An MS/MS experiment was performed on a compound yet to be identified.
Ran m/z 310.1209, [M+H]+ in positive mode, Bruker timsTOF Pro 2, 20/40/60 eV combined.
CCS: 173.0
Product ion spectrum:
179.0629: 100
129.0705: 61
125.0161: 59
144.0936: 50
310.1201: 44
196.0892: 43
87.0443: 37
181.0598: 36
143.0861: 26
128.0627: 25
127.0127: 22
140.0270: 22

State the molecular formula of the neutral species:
C16H20ClNO3
Identity:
N-[(4-chlorophenyl)(2-methylcyclopropyl)methyl]-1,4-dioxane-2-carboxamide
Predicted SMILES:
CC1CC1C(NC(=O)C1COCCO1)c1ccc(Cl)cc1
